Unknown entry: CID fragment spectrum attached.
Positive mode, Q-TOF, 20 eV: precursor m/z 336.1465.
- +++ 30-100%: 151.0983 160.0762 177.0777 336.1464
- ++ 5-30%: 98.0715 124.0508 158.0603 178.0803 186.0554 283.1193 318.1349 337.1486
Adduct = [M+H]+
Formula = C18H17N5O2
Smiles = O=C(Cc1coc(-c2ccccc2)n1)Nc1cc(C)nn1CCC#N
